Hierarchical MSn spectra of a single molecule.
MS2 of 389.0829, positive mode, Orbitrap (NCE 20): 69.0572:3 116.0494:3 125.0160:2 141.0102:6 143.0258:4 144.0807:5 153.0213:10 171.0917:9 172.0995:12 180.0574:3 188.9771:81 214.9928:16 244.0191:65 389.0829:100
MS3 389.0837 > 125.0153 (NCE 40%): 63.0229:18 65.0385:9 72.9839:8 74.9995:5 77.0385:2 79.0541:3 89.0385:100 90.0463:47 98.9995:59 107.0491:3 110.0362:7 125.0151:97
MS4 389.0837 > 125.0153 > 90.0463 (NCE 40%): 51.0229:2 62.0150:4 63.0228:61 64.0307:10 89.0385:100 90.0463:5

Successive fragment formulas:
C18H18ClN4O2S+ -(C11H12N4O2S)-> C7H6Cl+ -(Cl)-> C7H6+
Adduct	[M+H]+
Formula	C18H17ClN4O2S
Smiles	Cc1ccc(Cl)cc1S(=O)(=O)N1CC(n2cc(-c3ccccc3)nn2)C1
